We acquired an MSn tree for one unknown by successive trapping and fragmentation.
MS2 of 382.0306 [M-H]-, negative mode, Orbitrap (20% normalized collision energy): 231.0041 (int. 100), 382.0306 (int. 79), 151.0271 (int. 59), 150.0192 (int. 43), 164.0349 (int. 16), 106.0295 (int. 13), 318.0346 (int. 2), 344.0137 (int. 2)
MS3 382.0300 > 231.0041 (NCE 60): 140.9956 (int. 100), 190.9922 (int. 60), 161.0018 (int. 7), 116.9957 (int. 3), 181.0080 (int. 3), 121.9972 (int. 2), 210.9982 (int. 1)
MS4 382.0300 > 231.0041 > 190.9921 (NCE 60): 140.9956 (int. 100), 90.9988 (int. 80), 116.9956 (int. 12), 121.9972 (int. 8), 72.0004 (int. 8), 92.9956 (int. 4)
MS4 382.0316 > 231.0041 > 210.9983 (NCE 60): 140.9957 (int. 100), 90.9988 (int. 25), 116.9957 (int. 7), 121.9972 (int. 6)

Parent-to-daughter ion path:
C15H7F7NO3- -(C7H5NO3)-> C8H2F7- -(FH)-> C8HF6-
FORMULA	C15H8F7NO3
SMILES	O=C(O)c1cc(NCc2c(F)c(F)c(C(F)(F)F)c(F)c2F)ccc1O
NAME	Nelonemdaz
